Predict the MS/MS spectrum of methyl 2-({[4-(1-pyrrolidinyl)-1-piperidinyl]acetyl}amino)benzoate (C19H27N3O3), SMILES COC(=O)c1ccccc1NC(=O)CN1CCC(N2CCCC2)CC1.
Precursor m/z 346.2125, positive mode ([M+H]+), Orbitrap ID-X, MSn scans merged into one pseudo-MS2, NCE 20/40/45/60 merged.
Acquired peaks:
[346.2119  100.0 (C19H28N3O3+) / 132.0442  75.9 (C8H6NO+) / 51.0229  49.2 (C4H3+) / 77.0384  43.8 (C6H5+) / 96.0806  43.7 (C6H10N+) / 164.0705  32.9 (C9H10NO2+) / 95.0490  31.9 (C6H7O+) / 110.0962  24.1 (C7H12N+) / 84.0805  17.7 (C5H10N+) / 42.0338  16.3 (C2H4N+) / 104.0493  14.4 (C7H6N+) / 105.0334  14.1 (C7H5O+) / 275.1391  12.2 (C15H19N2O3+) / 105.0446  10.0 / 150.0547  8.6 (C8H8NO2+) / 55.0541  6.9 (C4H7+) / 70.0649  6.8 (C4H8N+) / 53.0385  5.2 (C4H5+) / 243.1131  4.6 (C14H15N2O2+) / 56.0493  4.2 (C3H6N+)]
